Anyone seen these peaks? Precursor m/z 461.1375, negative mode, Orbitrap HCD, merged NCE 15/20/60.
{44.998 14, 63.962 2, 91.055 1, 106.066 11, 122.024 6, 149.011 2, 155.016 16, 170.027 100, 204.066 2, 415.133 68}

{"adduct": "[M+HCOO]-", "formula": "C21H24N2O5S", "smiles": "Cc1ccc(S(=O)(=O)N2CCC(C(=O)Nc3ccc4c(c3)OCCO4)CC2)cc1"}
